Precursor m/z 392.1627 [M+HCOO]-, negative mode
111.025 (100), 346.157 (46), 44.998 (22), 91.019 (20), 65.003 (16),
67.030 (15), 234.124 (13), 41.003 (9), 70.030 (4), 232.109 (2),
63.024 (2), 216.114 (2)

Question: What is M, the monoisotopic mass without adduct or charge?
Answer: 347.1645
Question: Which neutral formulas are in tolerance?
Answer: C18H22FN3O3 (-0.1 ppm), C13H23ClFN7O (+2.4 ppm), C13H22F5N3O2 (+3.7 ppm); 25 CHNOPSFCl formulas within 5 ppm
Question: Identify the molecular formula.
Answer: C18H22FN3O3
Question: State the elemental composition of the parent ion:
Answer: C19H23FN3O5-
Question: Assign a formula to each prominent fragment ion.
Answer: 346.157 C18H21FN3O3-, 111.025 C6H4FO-, 91.019 C6H3O-, 67.030 C3H3N2-, 65.003 C4HO-
Question: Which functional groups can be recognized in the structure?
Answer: amide, alcohol, benzene ring, imidazole, aryl fluoride
Question: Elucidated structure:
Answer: O=C(CCOc1ccccc1F)NC1CC(Cn2ccnc2)CC1O
Question: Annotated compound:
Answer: rac-3-(2-fluorophenoxy)-N-[(1R,2R)-2-hydroxy-4-[(1H-imidazol-1-yl)methyl]cyclopentyl]propanamide
Question: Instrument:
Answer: Orbitrap ID-X, MSn scans merged into one pseudo-MS2
Question: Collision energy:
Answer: merged NCE 15/20/40/60
